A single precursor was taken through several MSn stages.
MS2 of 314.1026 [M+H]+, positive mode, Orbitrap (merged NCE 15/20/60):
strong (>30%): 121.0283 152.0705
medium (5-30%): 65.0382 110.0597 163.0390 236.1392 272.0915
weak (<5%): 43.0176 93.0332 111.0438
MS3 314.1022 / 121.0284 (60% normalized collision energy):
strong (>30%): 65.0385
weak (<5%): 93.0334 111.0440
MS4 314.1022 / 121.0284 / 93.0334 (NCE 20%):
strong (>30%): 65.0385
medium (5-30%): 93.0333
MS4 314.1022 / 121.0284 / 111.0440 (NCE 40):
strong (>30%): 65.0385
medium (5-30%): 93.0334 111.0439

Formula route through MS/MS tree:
C17H16NO5+, minus C10H11NO3 gives C7H5O2+, minus CO gives C6H5O+
{"formula": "C17H15NO5", "smiles": "CC(=O)Nc1ccc(OC(=O)c2ccccc2OC(C)=O)cc1", "name": "Benorilate"}
